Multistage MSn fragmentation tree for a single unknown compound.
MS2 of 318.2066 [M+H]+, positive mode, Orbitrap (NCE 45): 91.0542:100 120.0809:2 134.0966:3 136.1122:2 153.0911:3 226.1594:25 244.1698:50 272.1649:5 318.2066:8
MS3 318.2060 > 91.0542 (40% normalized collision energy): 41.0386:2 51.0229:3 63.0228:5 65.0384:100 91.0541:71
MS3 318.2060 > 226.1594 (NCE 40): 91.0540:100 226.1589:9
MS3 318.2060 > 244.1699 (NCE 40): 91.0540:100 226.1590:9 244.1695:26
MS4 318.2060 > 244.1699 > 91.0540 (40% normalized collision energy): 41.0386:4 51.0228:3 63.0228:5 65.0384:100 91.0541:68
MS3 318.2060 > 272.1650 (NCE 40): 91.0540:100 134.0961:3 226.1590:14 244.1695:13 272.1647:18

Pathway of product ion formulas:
C19H28NO3+ -(C12H21NO3)-> C7H7+
C19H28NO3+ -(C3H8O3)-> C16H20N+
C19H28NO3+ -(C3H6O2)-> C16H22NO+ -(C9H15NO)-> C7H7+
C19H28NO3+ -(C2H6O)-> C17H22NO2+
Provide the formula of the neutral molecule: C19H27NO3
Structural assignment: CCOC(=O)C12CCC(O)CC1CCN(Cc1ccccc1)C2
